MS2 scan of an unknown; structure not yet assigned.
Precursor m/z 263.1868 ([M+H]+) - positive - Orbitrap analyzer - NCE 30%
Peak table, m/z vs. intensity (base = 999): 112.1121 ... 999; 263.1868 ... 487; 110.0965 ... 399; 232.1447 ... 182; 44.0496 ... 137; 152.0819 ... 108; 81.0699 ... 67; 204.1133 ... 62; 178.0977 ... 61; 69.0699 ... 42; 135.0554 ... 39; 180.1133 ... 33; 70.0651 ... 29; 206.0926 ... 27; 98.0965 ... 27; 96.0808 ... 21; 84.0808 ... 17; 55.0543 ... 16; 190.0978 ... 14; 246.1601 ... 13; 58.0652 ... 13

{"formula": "C14H22N4O", "smiles": "CC1CC(NC(=O)c2ccnc(CN)c2)CCN1C"}
